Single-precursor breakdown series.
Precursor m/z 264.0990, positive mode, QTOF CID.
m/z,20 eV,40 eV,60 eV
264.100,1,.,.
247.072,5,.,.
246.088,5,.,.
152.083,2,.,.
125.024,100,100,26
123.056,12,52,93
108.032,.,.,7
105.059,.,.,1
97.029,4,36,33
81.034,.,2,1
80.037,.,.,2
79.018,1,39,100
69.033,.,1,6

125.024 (C6H5O3+) rules the low-energy spectrum, and 79.018 (C5H3O+) rules the high-energy one.
1. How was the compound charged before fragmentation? [M+H]+
2. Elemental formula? C12H13N3O4
3. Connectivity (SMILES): CCc1cc(C(=O)NCc2ccc(C(=O)O)o2)n[nH]1
